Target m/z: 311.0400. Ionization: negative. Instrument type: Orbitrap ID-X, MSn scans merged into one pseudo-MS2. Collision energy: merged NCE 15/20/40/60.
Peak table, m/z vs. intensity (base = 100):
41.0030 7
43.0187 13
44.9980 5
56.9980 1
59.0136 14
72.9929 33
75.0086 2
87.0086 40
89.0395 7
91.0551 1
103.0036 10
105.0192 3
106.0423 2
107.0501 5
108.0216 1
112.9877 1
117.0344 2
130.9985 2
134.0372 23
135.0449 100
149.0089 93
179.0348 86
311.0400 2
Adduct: [M-H]-
Neutral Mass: 312.0481
Precursor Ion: C13H11O9-
Fragments: 179.0348 C9H7O4-; 149.0089 C4H5O6-; 135.0449 C8H7O2-; 87.0086 C3H3O3-; 72.9929 C2HO3-
Neutral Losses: C9H6O3 (a caffeoyl unit) to 149.0089
Diagnostic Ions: 179.0348 = caffeate; 59.0136 = acetate or sugar cross-ring ion
Formula: C13H12O9
Rdbe: 8
Class: Cinnamic acids and derivatives / Hydroxycinnamic acids and derivatives
Np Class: Shikimates and Phenylpropanoids; Phenylpropanoids (C6-C3); Cinnamic acids and derivatives
Groups: carboxylic acid, ester, phenol, alcohol, benzene ring
Smiles: OC(C(=O)O)C(OC(=O)C=Cc1ccc(O)c(O)c1)C(=O)O
Name: caftaric acid
Reported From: Vitis vinifera, Echinacea purpurea and 25 more
